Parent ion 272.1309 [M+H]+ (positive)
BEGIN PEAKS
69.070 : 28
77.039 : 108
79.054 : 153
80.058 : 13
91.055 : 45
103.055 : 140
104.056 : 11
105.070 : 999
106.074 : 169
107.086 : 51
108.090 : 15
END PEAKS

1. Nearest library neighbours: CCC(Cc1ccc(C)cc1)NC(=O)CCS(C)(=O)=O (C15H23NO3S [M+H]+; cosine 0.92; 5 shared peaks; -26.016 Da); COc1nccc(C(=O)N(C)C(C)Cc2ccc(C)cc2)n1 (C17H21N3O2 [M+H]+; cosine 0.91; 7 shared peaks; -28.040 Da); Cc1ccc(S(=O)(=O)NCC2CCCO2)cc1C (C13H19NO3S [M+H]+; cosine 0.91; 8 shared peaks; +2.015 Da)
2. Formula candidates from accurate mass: C13H21NO3S (-2.2 ppm), C13H19ClFN3 (-5.6 ppm), C9H17N7OS (+7.7 ppm); 19 CHNOPSFCl formulas within 10 ppm
3. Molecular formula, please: C13H21NO3S
4. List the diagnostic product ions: 77.039 = phenyl
5. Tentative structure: CCC(CCO)NS(=O)(=O)c1cc(C)ccc1C
6. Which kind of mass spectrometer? Bruker timsTOF Pro 2
7. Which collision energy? 40 eV
8. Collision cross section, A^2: 157.3
